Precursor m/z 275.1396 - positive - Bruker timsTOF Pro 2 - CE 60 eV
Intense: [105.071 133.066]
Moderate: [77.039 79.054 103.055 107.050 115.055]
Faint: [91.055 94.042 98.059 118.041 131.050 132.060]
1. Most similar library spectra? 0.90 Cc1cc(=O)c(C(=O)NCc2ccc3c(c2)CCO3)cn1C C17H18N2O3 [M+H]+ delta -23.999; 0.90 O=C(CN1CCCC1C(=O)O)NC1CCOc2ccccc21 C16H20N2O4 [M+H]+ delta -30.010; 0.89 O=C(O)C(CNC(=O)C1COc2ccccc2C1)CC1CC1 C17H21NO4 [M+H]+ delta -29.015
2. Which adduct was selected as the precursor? [M+H]+
3. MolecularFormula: C15H18N2O3
4. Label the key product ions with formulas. 133.066 C9H9O+; 131.050 C9H7O+; 115.055 C9H7+; 107.050 C7H7O+; 105.071 C8H9+; 103.055 C8H7+; 79.054 C6H7+; 77.039 C6H5+
5. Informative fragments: 77.039 = phenyl
6. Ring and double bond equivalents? 8
7. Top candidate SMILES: NC(=O)CC1CN(C(=O)C2CCc3cccc(O)c32)C1
